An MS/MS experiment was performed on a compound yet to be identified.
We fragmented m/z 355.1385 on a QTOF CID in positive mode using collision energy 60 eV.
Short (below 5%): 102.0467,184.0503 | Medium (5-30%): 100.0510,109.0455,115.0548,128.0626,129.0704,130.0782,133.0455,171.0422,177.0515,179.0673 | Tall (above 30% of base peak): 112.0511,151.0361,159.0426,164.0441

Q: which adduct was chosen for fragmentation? [M+H]+
If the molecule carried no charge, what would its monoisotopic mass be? 354.1304
Parent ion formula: C16H18F3N4O2+
Identify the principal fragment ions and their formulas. 177.0515 C11H7F2+; 171.0422 C9H6F3+; 159.0426 C8H6F3+; 129.0704 C10H9+; 112.0511 C4H6N3O+; 100.0510 C3H6N3O+
State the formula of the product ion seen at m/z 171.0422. C9H6F3+
Neutral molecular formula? C16H17F3N4O2
What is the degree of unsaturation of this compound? 9
Which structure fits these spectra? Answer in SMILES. Cn1cnn(CC(=O)NC2(c3cccc(C(F)(F)F)c3)CCC2)c1=O
What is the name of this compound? 2-(4-methyl-5-oxo-4,5-dihydro-1H-1,2,4-triazol-1-yl)-N-{1-[3-(trifluoromethyl)phenyl]cyclobutyl}acetamide
